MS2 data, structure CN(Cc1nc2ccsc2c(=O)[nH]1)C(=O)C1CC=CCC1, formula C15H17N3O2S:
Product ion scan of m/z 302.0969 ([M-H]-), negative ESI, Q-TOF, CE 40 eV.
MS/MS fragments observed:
150.997   12 <C6H3N2OS->; 164.005   9 <C7H4N2OS->; 165.013   4 <C7H5N2OS->; 178.008   4 <C7H4N3OS->; 192.025   3 <C8H6N3OS->; 194.039   100 <C8H8N3OS->; 248.050   8 <C11H10N3O2S->
